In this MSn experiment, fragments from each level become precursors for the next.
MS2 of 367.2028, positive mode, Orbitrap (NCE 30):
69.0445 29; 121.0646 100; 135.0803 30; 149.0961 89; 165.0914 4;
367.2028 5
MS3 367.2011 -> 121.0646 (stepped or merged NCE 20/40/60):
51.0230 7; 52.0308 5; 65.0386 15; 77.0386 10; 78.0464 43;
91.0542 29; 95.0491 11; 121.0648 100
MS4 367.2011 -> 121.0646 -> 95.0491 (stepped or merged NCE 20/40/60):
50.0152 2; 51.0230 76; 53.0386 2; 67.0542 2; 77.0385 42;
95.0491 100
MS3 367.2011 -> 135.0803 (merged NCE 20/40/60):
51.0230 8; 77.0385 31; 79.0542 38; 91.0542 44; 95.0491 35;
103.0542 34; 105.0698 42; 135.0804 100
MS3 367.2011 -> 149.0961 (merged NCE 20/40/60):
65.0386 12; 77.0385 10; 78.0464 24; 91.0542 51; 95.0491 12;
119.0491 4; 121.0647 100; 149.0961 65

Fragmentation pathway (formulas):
C22H27N2O3+ -(C14H18N2O2)-> C8H9O+ -(C2H2)-> C6H7O+
C22H27N2O3+ -(C13H16N2O2)-> C9H11O+
C22H27N2O3+ -(C12H14N2O2)-> C10H13O+
So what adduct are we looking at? [M+H]+. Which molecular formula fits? C22H26N2O3. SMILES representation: O(C)c1ccc(C(Cn2ccnc2)OCCCc2ccc(OC)cc2)cc1.
